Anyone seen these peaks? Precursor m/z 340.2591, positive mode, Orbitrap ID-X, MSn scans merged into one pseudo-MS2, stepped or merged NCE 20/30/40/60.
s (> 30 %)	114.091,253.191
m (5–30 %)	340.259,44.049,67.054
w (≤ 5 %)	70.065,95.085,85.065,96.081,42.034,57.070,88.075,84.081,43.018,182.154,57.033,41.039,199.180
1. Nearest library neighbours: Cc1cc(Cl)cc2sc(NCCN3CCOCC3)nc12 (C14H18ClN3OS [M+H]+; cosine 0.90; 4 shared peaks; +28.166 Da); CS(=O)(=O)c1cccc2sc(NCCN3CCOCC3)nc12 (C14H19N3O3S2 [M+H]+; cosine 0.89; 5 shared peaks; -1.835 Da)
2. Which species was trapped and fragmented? [M+H]+
3. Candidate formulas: C18H33N3O3 (-1.1 ppm), C13H34ClN7O (+1.4 ppm), C12H34N7O2P (+2.0 ppm), C11H30FN9O2 (+3.5 ppm), C18H36ClF2N (+4.1 ppm); 8 CHNOPSFCl formulas within 5 ppm
4. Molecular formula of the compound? C18H33N3O3
5. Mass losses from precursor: C4H9NO (morpholine) to 253.191
6. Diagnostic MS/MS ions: 70.065 = pyrrolinium (proline/pyrrolidine immonium)
7. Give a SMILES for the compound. O=C(CN1CCCC1CO)NCC1(N2CCOCC2)CCCCC1
